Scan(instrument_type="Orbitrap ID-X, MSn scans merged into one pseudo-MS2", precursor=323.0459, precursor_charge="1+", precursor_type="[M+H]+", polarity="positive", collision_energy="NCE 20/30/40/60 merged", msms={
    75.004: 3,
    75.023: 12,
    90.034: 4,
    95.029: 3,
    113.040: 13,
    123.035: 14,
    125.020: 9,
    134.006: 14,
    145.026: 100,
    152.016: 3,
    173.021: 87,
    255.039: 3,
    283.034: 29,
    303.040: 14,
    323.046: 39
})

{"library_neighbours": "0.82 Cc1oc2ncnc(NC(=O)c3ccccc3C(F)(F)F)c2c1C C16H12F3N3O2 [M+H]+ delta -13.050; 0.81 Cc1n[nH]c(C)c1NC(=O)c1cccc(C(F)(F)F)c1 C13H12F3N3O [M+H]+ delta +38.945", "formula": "C15H9F3N2OS", "fragments": "283.034 C15H8FN2OS+; 173.021 C8H4F3O+; 145.026 C7H4F3+", "smiles": "O=C(Nc1nc2ccccc2s1)c1ccccc1C(F)(F)F"}
